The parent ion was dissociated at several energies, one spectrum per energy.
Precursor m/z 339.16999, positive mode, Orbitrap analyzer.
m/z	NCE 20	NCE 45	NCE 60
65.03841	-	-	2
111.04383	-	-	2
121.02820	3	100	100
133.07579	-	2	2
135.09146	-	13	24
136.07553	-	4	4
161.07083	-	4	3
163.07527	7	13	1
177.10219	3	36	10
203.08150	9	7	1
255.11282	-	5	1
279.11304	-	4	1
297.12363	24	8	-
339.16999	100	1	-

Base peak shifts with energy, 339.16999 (C20H23N2O3+) first, then 121.02820 (C7H5O2+) at the top of the ramp.
Question: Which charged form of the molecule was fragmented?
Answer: [M+H]+
Question: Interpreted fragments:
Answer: 297.12363 C17H17N2O3+; 177.10219 C10H13N2O+; 163.07527 C10H11O2+; 135.09146 C8H11N2+; 121.02820 C7H5O2+
Question: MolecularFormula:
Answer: C20H22N2O3
Question: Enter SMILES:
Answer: CC(=O)N1CCc2ccc(NC(=O)c3ccc(OC(C)C)cc3)cc21
Question: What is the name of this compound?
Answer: N-(1-acetyl-2,3-dihydro-1H-indol-6-yl)-4-(propan-2-yloxy)benzamide
